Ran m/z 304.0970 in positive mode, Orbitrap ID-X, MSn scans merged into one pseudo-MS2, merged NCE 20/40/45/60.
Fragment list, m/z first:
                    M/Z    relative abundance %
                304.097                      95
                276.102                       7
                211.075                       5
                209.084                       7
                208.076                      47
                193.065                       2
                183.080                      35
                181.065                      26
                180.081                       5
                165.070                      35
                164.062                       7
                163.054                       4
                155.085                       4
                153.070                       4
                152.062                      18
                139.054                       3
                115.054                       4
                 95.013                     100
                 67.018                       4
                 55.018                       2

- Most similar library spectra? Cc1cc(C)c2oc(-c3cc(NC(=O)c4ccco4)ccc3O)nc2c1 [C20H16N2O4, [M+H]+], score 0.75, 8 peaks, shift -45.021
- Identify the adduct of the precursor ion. [M+H]+
- Give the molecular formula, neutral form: C19H13NO3
- Note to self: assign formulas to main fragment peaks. 276.102 C18H14NO2+, 209.084 C14H11NO+, 208.076 C14H10NO+, 165.070 C13H9+, 95.013 C5H3O2+
- Sum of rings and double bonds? 14
- Candidate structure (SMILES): O=C(Nc1ccc(-c2cc3ccccc3o2)cc1)c1ccco1
